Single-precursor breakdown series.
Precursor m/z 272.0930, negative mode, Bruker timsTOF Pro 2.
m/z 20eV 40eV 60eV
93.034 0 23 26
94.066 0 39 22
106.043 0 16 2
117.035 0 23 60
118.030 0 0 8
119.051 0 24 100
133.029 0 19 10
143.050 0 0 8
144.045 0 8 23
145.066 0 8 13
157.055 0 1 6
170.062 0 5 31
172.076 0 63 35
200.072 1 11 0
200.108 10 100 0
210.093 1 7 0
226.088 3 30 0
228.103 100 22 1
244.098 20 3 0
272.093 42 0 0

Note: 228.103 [C14H14NO2-] is the top peak at low CE, replaced by 119.051 [C8H7O-] once the energy is high.
Q: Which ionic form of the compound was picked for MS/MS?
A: [M-H]-
Q: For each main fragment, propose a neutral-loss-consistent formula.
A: 244.098 C14H14NO3-, 228.103 C14H14NO2-, 226.088 C14H12NO2-, 200.108 C13H14NO-, 200.072 C12H10NO2-, 172.076 C11H10NO-, 170.062 C11H8NO-, 144.045 C9H6NO-
Q: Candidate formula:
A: C15H15NO4
Q: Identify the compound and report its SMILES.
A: c1(C(=O)N2CCCCC2C(=O)O)coc2ccccc12
